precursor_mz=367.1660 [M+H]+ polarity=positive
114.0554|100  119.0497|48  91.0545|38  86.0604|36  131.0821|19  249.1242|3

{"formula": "C21H22N2O4", "smiles": "O=C(CCCC(=O)NC1COc2ccccc21)NC1COc2ccccc21", "instrument": "Bruker timsTOF Pro 2", "collision_energy": "stepped 20/40/60 eV", "ccs": "199.2"}
